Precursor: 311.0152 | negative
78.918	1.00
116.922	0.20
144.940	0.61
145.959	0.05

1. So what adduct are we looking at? [M-H]-
2. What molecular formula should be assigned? C11H13BrN4O2
3. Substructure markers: 78.918 = bromide
4. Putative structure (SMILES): CCc1cnc(NC(=O)c2c(Br)cnn2CC)o1
5. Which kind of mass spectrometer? Bruker timsTOF Pro 2
6. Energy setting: 60 eV
7. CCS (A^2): 175.5
